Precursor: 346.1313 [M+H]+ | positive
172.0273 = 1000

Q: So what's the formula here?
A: C18H20ClN3O2
Q: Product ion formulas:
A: 172.0273 C6H7ClN3O+
Q: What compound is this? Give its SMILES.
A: CCOc1ccc(C2=CCN(c3cnn(C)c(=O)c3Cl)CC2)cc1
Q: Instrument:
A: Orbitrap ID-X
Q: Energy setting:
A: 30% (normalized)
